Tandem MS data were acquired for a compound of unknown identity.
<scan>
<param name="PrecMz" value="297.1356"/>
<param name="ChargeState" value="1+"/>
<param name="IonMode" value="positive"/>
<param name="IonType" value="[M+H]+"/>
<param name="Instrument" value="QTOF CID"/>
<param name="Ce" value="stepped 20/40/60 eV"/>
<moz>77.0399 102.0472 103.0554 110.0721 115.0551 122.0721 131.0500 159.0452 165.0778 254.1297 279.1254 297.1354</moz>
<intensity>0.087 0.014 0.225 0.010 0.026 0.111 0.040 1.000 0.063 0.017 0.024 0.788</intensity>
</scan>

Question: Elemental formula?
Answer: C16H16N4O2
Question: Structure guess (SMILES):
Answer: Cc1c(C(=O)NCc2nncn2C2CC2)oc2ccccc12
